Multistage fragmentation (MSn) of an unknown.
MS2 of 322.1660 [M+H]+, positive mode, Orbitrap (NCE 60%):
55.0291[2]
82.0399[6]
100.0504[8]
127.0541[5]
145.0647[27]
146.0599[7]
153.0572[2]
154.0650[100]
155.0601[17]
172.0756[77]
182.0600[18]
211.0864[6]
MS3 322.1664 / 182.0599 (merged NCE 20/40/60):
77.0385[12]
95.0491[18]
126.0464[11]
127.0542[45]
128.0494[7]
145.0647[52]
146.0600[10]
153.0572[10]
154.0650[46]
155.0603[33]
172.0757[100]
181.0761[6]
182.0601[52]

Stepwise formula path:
C18H20N5O+, minus C6H12N4 gives C12H8NO+
FORMULA: C18H19N5O
SMILES: CC(C)n1ncnc1CNC(=O)c1cncc(-c2ccccc2)c1
